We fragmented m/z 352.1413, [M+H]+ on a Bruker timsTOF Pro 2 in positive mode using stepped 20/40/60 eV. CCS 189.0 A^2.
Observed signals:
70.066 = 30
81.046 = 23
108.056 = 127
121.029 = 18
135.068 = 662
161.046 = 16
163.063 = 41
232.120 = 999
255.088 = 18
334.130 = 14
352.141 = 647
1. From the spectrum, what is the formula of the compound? C18H17N5O3
2. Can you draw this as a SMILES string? O=C(Nc1ccc2nncn2c1)C1CCCN1C(=O)c1ccccc1O
